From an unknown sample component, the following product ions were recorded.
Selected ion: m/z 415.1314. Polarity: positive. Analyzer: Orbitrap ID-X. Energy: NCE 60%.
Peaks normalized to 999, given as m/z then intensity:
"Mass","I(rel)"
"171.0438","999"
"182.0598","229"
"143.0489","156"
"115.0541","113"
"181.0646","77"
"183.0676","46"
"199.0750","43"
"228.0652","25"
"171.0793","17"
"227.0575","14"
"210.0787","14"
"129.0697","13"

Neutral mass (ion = [M+H]+): 415.1314 - 1.0073 = 414.1241 Da.
108 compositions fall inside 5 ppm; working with C21H22N2O5S (-2.0 ppm; RDBE 12).
Fragment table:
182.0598 C12H8NO+, loss of C9H15NO4S
181.0646 C13H9O+, loss of C8H14N2O4S
171.0438 C11H7O2+, loss of C10H16N2O3S
143.0489 C10H7O+, loss of C11H16N2O4S
115.0541 C9H7+, loss of C12H16N2O5S
Molecule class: Carboxylic acids and derivatives / Amino acids, peptides, and analogues
The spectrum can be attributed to nafcillin, C21H22N2O5S, CCOc1ccc2ccccc2c1C(=O)NC1C(=O)N2C1SC(C)(C)C2C(=O)O.
Heads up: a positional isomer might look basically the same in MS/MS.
